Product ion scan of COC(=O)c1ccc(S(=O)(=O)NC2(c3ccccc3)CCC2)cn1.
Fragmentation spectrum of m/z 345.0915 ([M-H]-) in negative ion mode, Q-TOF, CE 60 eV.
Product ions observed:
[
91.0434 / 100
135.0328 / 63
150.0562 / 9
]
CCS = 177.4
